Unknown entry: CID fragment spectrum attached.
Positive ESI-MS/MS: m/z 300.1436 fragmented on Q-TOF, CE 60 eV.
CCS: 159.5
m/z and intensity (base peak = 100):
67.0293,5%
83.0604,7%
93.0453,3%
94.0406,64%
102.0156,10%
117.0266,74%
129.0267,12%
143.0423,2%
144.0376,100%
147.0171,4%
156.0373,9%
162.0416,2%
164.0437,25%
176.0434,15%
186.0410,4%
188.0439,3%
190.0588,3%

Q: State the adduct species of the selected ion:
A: [M+H]+
Q: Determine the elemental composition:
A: C13H16F3N5
Q: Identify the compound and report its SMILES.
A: C(C)(C(C)Nc1nccc(C(F)(F)F)n1)n1cc(C)cn1
